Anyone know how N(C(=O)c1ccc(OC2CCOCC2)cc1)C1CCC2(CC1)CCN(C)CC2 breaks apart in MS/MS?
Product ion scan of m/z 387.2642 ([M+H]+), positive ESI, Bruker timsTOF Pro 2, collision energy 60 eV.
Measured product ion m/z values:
303.2080 192
302.2001 283
181.1707 199
166.1598 355
138.0559 209
121.0291 999
93.0710 66
93.0344 66
